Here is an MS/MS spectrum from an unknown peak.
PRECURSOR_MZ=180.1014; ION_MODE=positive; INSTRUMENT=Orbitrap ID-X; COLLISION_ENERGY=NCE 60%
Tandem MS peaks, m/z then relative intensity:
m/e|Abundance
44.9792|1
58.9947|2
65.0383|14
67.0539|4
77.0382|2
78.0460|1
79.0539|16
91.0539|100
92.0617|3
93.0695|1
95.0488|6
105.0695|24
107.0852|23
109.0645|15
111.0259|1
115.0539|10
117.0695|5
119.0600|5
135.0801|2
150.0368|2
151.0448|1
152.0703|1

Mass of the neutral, [M+H]+ basis: 180.1014 - 1.0073 = 179.0941 Da
There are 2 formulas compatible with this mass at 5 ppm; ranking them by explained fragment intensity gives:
C10H13NO2 -2.8 ppm, 91%
C5H14ClN5 +2.0 ppm, 0%
m/z 91.0539 -> C7H7+ (from C10H13NO2); no match within C5H14ClN5.
Highest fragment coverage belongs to C10H13NO2, which deviates by -2.8 ppm and has RDBE 5.
Fragment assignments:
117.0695 C9H9+, loss of CH5NO2
115.0539 C9H7+, loss of CH7NO2
107.0852 C8H11+, loss of C2H3NO2
105.0695 C8H9+, loss of glycine (C2H5NO2)
91.0539 C7H7+, loss of C3H7NO2; benzyl/tropylium
The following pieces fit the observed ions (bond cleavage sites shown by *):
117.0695 *C(*)c1cc(C)cc(C)c1
115.0539 *C(*)c1cc(C)cc(C)c1
107.0852 *c1cc(C)cc(C)c1
105.0695 *c1cc(C)cc(C)c1
So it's Cc1cc(C)cc(C(N)C(=O)O)c1, which fits C10H13NO2.
